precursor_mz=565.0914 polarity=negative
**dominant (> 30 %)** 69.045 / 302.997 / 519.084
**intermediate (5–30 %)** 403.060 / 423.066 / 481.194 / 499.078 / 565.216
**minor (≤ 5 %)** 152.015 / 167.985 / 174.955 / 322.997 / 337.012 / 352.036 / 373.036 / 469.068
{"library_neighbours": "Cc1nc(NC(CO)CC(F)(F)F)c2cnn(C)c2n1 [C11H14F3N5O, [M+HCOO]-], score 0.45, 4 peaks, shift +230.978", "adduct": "[M+HCOO]-", "candidate_formulas": "C14H26ClF4N4O6PS (-0.6 ppm), C21H18ClF5N4O4 (-0.9 ppm), C15H28ClF2O13P (+1.5 ppm); 330 CHNOPSFCl formulas within 5 ppm", "formula": "C21H18ClF5N4O4", "class": "Benzenoids > Benzene and substituted derivatives > Anilides", "smiles": "CCn1c(CO)nn(-c2cc(OC(C)C(F)(F)F)c(C(=O)Nc3c(F)cccc3Cl)cc2F)c1=O", "instrument": "Orbitrap ID-X", "collision_energy": "stepped or merged NCE 20/30/60"}
